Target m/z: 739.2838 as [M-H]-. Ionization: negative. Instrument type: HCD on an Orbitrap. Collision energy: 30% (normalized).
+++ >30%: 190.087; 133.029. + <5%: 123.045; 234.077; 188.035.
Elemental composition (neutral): C37H48N4O8S2. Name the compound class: Carboxylic acids and derivatives / Amino acids, peptides, and analogues. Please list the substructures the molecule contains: carboxylic acid; amide; phenol; aniline nitrogen; sulfonamide; thioether; benzene ring. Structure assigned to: Odevixibat. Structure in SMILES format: CCCCC1(CCCC)CN(c2ccccc2)c2cc(SC)c(OCC(=O)NC(C(=O)NC(CC)C(=O)O)c3ccc(O)cc3)cc2S(=O)(=O)N1.
